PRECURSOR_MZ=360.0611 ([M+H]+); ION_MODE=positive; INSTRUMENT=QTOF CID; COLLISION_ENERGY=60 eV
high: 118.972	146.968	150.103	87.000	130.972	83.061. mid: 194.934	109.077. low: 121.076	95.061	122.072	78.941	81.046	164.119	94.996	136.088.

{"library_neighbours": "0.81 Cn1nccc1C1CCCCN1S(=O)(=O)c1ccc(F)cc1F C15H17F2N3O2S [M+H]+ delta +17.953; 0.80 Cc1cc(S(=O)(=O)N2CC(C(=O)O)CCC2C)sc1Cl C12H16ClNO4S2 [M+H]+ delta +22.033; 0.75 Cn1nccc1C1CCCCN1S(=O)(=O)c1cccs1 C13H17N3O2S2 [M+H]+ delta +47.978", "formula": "C14H18ClN3O2S2", "fragments": "194.934 C5H4ClO2S2+; 150.103 C8H12N3+; 121.076 C7H9N2+; 109.077 C6H9N2+; 95.061 C5H7N2+; 83.061 C4H7N2+; 81.046 C4H5N2+", "smiles": "Cc1cc(S(=O)(=O)N2CCCCC2c2ccnn2C)sc1Cl"}
